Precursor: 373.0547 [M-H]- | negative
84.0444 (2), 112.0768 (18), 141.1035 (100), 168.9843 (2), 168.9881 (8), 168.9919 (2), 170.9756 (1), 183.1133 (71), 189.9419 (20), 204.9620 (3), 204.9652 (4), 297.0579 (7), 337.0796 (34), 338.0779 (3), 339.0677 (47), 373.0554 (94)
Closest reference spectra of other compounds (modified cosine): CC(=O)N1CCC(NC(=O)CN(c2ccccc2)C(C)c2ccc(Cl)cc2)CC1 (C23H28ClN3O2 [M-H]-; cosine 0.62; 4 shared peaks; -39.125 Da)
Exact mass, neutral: 374.0623
Formula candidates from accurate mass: C16H20Cl2N2O2S (-0.7 ppm), C16H17Cl2F5 (-2.1 ppm), C11H15Cl2F3N6O (-4.5 ppm), C10H18Cl2FN6O2P (+8.0 ppm), C9H14Cl2F2N8O2 (+9.3 ppm); 183 CHNOPSFCl formulas within 10 ppm
Give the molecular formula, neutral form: C16H20Cl2N2O2S
Can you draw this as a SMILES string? CC(=O)N1CCC(NC(=O)CSCc2ccc(Cl)cc2Cl)CC1
Instrument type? Bruker timsTOF Pro 2
Collision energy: 20/40/60 eV combined
CCS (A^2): 190.0
